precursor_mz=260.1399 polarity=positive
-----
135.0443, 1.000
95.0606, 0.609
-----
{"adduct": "[M+H]+", "neutral_mass": "259.1321", "candidate_formulas": "C14H17N3O2 (+2.1 ppm), C12H22NO3P (-4.3 ppm), C11H21ClF3N (+4.5 ppm); 12 CHNOPSFCl formulas within 10 ppm", "formula": "C14H17N3O2", "precursor_ion": "C14H18N3O2+", "fragments": "135.0443 C8H7O2+; 95.0606 C5H7N2+", "smiles": "COc1ccccc1C(=O)N(C)Cc1cnn(C)c1", "name": "2-methoxy-N-methyl-N-[(1-methyl-1H-pyrazol-4-yl)methyl]benzamide", "instrument": "Bruker timsTOF Pro 2", "collision_energy": "20 eV", "ccs": "158.5"}
